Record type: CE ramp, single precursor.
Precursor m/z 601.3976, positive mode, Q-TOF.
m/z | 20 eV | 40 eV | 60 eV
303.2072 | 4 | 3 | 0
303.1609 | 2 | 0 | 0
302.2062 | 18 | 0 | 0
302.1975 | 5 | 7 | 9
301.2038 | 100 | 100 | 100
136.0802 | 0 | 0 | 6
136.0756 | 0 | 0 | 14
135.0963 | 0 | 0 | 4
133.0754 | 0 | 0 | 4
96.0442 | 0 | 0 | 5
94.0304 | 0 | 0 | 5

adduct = [2M+H]+
fragments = 301.2038 C17H25N4O+; 136.0756 C8H10NO+
formula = C17H24N4O
smiles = C(C1CCc2nccn2C1)N(C)C(=O)c1cccn1C(C)C
